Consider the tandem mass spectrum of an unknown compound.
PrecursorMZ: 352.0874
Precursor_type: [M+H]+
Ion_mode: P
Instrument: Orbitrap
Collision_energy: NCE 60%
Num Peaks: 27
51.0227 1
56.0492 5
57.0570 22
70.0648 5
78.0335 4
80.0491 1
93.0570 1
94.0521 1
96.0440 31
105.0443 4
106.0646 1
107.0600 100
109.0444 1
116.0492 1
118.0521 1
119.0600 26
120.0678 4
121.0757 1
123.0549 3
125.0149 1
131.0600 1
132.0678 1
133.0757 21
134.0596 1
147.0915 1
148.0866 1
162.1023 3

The [M+H]+ assignment implies a neutral mass of 352.0874 - 1.0073 = 351.0801 Da.
Of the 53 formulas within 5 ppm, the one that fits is C16H18ClN3O2S (-2.0 ppm, RDBE 9).
Sub-formulas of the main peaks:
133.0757 C8H9N2+, loss of C8H10ClNO2S
120.0678 C7H8N2+, loss of C9H11ClNO2S
119.0600 C7H7N2+, loss of C9H12ClNO2S
107.0600 C6H7N2+, loss of C10H12ClNO2S
105.0443 C6H5N2+, loss of C10H14ClNO2S
78.0335 C5H4N+, loss of C11H15ClN2O2S
70.0648 C4H8N+, loss of C12H11ClN2O2S
57.0570 C3H7N+, loss of C13H12ClN2O2S
56.0492 C3H6N+, loss of C13H13ClN2O2S
Pieces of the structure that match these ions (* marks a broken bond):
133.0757 *C1CN(c2ccccn2)C1
120.0678 *CN(C*)c1ccccn1
119.0600 *CN(C*)c1ccccn1
78.0335 *c1ccccn1
Verdict: Cc1c(Cl)cccc1S(=O)(=O)N(C)C1CN(c2ccccn2)C1 (formula C16H18ClN3O2S).
